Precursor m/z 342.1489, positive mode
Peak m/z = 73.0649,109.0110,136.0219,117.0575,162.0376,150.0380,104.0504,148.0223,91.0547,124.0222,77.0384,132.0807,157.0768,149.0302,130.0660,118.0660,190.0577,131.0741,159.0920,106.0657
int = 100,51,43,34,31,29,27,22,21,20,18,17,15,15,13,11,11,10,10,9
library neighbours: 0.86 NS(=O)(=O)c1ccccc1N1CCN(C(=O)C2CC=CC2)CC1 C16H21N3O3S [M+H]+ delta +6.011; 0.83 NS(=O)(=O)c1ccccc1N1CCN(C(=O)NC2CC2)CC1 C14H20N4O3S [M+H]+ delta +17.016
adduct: [M+H]+
formula: C15H23N3O4S
fragments: 136.0219 C7H6NS+, 117.0575 C8H7N+, 73.0649 C4H9O+
rdbe: 6
groups: amide, methoxy, aniline nitrogen, sulfonamide, benzene ring, piperazine
smiles: CCC(OC)C(=O)N1CCN(c2ccccc2S(N)(=O)=O)CC1
instrument: Bruker timsTOF Pro 2
collision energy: 60 eV
ccs: 179.3
